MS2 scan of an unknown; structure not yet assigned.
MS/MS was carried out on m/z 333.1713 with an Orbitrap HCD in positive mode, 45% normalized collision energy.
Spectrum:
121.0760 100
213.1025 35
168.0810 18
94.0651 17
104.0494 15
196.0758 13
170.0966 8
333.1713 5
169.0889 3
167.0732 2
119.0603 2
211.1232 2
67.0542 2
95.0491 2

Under [M+H]+, neutral M equals 333.1713 - 1.0073 = 332.1640 Da.
Within 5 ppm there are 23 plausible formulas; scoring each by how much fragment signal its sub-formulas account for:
C20H20N4O +0.9 ppm, 100%
C10H18F2N10O +2.1 ppm, 100%
C17H21FN4O2 -2.5 ppm, 100%
Fragment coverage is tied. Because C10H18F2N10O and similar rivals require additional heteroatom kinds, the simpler C20H20N4O is chosen (+0.9 ppm; RDBE 13).
Observed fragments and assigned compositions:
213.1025 C13H13N2O+, loss of C7H8N2
168.0810 C12H10N+, loss of C8H11N3O
121.0760 C7H9N2+, loss of C13H12N2O
104.0494 C7H6N+, loss of C13H15N3O
94.0651 C6H8N+, loss of C14H13N3O
Taken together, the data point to O=C(NC1CCc2nc[nH]c2C1)c1cc(C2CC2)nc2ccccc12 (C20H20N4O).
